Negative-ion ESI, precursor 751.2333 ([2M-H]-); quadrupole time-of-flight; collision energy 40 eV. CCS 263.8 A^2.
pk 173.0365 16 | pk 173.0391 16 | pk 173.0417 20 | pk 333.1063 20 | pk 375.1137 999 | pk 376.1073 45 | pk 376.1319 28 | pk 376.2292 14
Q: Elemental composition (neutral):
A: C17H20N4O4S
Q: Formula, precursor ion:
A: C34H39N8O8S2-
Q: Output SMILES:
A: CNS(=O)(=O)c1cc(C(=O)Nc2ccc3c(c2)CCN3C(C)=O)n(C)c1
